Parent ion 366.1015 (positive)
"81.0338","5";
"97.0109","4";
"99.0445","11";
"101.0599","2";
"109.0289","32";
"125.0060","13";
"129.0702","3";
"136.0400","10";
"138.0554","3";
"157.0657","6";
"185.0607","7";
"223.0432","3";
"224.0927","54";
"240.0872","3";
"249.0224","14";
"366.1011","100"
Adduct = [M+H]+
Neutral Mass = 365.0933
Formula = C17H19NO6S
Fragments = 249.0224 C12H9O4S+, 224.0927 C11H14NO4+, 136.0400 C7H6NO2+, 125.0060 C6H5OS+, 109.0289 C6H5O2+, 99.0445 C5H7O2+, 97.0109 C5H5S+, 81.0338 C5H5O+
Smiles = S(=O)(=O)(Cc1ccoc1C(=O)NCC1COCCO1)c1ccccc1
Instrument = Bruker timsTOF Pro 2
Collision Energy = stepped 20/40/60 eV
Ccs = 184.2
